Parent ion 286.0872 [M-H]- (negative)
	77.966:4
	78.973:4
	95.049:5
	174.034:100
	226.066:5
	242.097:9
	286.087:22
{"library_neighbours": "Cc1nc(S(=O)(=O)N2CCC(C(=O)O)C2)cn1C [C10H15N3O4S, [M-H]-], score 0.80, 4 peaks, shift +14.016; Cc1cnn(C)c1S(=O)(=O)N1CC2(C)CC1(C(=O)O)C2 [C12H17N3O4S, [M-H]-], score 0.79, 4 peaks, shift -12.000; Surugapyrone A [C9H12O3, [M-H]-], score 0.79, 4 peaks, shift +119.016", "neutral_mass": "287.0940", "candidate_formulas": "C11H17N3O4S (+1.7 ppm), C9H22NO5PS (-4.0 ppm), C7H16F2N5O3P (-4.9 ppm), C7H10F5N7 (+9.4 ppm); 38 CHNOPSFCl formulas within 10 ppm", "formula": "C11H17N3O4S", "fragments": "242.097 C10H16N3O2S-; 174.034 C5H8N3O2S-; 95.049 C6H7O-", "groups": "carboxylic acid; sulfonamide; imidazole", "smiles": "Cc1nc(S(=O)(=O)NC2(CC(=O)O)CCC2)cn1C", "instrument": "Bruker timsTOF Pro 2", "collision_energy": "stepped 20/40/60 eV"}
